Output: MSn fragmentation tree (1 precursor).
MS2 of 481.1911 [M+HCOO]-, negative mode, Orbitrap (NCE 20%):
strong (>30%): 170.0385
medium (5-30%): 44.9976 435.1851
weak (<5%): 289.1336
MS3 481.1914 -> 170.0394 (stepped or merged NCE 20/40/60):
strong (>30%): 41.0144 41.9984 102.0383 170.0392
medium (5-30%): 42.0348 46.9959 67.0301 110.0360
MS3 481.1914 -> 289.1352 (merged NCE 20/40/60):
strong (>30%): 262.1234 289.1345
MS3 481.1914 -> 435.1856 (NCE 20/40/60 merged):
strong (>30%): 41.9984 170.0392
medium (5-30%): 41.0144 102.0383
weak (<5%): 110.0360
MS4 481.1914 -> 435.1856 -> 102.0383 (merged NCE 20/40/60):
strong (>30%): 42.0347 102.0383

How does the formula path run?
C25H29N4O4S- -(C19H21NO3)-> C6H8N3OS-
C25H29N4O4S- -(CH2O2)-> C24H27N4O2S- -(C20H19N3O2)-> C4H8NS-
1. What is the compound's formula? C24H28N4O2S
2. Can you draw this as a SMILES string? CC(C)c1ccc(C(=O)NC(Cc2ccccc2)c2nnc(N3CCSCC3)o2)cc1
